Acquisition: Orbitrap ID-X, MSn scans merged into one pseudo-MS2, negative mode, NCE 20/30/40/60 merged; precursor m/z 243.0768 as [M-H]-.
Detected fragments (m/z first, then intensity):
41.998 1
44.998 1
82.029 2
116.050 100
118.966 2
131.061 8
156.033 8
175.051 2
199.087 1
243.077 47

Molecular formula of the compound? C13H12N2O3. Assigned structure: c1ccc(CN2C(=O)CCC2C(=O)O)cc1C#N.
